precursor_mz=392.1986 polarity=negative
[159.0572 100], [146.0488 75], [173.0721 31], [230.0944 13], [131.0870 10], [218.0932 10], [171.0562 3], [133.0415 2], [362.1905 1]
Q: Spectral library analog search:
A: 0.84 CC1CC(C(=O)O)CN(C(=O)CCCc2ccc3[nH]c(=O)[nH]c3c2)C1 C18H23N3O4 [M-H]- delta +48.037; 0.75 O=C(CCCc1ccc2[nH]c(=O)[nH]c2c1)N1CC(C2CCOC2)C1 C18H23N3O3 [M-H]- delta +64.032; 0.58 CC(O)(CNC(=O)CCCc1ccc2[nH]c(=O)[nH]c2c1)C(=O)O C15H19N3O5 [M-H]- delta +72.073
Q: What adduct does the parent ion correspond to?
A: [M-H]-
Q: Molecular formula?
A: C23H27N3O3
Q: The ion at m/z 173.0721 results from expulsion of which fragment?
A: C13H17NO2
Q: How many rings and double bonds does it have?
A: 12
Q: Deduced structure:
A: O=C(CCCc1ccc2[nH]c(=O)[nH]c2c1)N1CCCC(CO)(c2ccccc2)C1
Q: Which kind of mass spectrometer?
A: Bruker timsTOF Pro 2
Q: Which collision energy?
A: 60 eV
Q: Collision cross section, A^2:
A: 191.9
